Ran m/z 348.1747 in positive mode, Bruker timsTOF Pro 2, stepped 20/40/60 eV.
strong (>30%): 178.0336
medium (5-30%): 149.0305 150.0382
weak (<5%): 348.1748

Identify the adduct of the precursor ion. [M+H]+
Molecular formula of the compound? C18H25N3O2S
Putative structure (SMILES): Cn1c(=O)sc2cc(CNCCC(=O)NC3CCCCC3)ccc21
